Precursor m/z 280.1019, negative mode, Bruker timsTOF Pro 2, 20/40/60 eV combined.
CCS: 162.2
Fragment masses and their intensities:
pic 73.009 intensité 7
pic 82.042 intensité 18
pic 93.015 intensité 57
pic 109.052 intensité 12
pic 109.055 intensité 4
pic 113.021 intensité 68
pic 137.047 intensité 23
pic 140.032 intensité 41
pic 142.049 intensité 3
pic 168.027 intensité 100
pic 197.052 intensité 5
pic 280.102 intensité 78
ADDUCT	[M-H]-
NEUTRAL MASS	281.1088
PRECURSOR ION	C12H12F2N5O-
FRAGMENTS	168.027 C8H4F2NO-, 113.021 C6H3F2-, 93.015 C6H2F-
FORMULA	C12H13F2N5O
RDBE	8
GROUPS	urea, benzene ring, aryl fluoride
SMILES	Cn1ncnc1CNC(=O)NCc1cc(F)cc(F)c1
